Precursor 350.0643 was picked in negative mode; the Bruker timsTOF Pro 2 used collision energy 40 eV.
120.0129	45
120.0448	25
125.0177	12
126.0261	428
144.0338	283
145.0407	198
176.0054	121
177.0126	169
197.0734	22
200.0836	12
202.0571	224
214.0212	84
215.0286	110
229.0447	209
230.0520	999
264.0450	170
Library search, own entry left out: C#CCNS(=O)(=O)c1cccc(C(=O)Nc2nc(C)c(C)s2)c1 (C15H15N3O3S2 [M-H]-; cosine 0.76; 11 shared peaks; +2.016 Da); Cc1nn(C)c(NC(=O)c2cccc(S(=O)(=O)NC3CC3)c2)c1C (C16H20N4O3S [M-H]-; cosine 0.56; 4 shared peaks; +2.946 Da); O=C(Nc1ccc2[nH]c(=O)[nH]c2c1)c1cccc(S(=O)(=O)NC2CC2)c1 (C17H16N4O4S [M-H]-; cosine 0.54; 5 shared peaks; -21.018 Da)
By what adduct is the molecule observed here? [M-H]-
Which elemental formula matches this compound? C15H17N3O3S2
What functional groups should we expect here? amide, sulfonamide, benzene ring, thiazole
Any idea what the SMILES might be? Cc1nc(NC(=O)c2cccc(S(=O)(=O)NC3CC3)c2)sc1C
Which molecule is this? 3-(cyclopropylsulfamoyl)-N-(4,5-dimethyl-1,3-thiazol-2-yl)benzamide
